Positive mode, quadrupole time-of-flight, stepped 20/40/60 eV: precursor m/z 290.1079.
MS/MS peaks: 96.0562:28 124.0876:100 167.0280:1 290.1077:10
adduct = [M+H]+
neutral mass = 289.0997
candidate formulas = C10H16FN5O2S (-0.9 ppm), C10H22ClFNO3P (-1.3 ppm), C13H15N5OS (+3.1 ppm), C12H17ClFN3O2 (+4.5 ppm), C15H16ClN3O (+8.4 ppm); 33 CHNOPSFCl formulas within 10 ppm
formula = C13H15N5OS
fragments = 124.0876 C6H10N3+; 96.0562 C4H6N3+
smiles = CCn1nc(C)c(Cn2cnc3c(C)csc3c2=O)n1
name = 3-[(2-ethyl-5-methyl-2H-1,2,3-triazol-4-yl)methyl]-7-methyl-3H,4H-thieno[3,2-d]pyrimidin-4-one
